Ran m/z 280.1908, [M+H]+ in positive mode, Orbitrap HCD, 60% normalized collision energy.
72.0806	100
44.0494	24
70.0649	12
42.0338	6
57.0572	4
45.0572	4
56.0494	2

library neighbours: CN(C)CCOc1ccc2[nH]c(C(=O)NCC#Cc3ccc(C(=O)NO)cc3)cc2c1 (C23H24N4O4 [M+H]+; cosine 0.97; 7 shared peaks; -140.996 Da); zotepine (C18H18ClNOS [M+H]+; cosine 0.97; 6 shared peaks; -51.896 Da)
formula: C16H25NO3
precursor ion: C16H26NO3+
fragments: 72.0806 C4H10N+; 70.0649 C4H8N+; 57.0572 C3H7N+; 44.0494 C2H6N+; 42.0338 C2H4N+
name: Moxisylyte
smiles: C(COc1cc(C)c(OC(C)=O)cc1C(C)C)N(C)C
